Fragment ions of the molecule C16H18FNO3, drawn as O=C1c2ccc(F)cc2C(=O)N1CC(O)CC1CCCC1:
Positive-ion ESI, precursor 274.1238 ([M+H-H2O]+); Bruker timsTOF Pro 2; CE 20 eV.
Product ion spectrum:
67.054 4 "C5H7+", 109.102 40 "C8H13+", 166.030 26 "C8H5FNO2+", 178.030 100 "C9H5FNO2+", 192.046 3 "C10H7FNO2+", 274.124 41 "C16H17FNO2+"
CCS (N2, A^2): 158.5
